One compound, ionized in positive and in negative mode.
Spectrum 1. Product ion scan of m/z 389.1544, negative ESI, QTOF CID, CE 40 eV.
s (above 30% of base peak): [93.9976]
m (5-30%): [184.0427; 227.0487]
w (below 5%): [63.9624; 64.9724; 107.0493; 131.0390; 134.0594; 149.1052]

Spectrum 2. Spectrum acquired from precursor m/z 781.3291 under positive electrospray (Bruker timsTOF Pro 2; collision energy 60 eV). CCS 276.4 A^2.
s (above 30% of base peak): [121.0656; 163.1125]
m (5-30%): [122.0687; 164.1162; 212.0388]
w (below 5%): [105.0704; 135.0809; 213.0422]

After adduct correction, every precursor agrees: 390.1617 from 389.1544 as [M-H]-; 390.1609 from 781.3291 as [2M+H]+.
- Which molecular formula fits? C20H26N2O4S
- Fragment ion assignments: from the [M-H]- precursor, 227.0487 C9H11N2O3S-, 184.0427 C8H10NO2S-, 93.9976 CH4NO2S-
- Can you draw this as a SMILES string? CCCOc1ccc(CNC(=O)c2cc(S(=O)(=O)NC)ccc2C)c(C)c1
